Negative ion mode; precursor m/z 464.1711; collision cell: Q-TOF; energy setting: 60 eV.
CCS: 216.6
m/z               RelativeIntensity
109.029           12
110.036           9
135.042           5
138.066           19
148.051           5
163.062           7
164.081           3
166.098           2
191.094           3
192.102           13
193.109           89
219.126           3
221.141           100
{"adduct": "[M+HCOO]-", "neutral_mass": "419.1724", "formula": "C20H26ClN5O3", "fragments": "221.141 C11H17N4O-, 193.109 C9H13N4O-, 191.094 C9H11N4O-, 164.081 C8H10N3O-, 148.051 C7H6N3O-, 138.066 C6H8N3O-, 110.036 C4H4N3O-", "groups": "methoxy; urea; benzene ring; piperidine; pyrimidine; aryl chloride", "smiles": "CCOc1cc(NC2CCN(C(=O)NCc3ccc(Cl)cc3OC)CC2)ncn1"}
